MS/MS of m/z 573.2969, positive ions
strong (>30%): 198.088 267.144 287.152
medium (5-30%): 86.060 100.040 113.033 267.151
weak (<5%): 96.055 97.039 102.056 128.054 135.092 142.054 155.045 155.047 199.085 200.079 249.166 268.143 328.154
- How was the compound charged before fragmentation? [2M+H]+
- What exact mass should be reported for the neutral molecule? 286.1441
- So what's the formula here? C12H19FN4O3
- Give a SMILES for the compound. Cc1noc(COCC(=O)N2CCNCC(C)(F)C2)n1
- Title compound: 1-(6-fluoro-6-methyl-1,4-diazepan-1-yl)-2-[(3-methyl-1,2,4-oxadiazol-5-yl)methoxy]ethan-1-one
- Instrument: Bruker timsTOF Pro 2
- Collision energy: stepped 20/40/60 eV
- CCS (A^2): 227.2
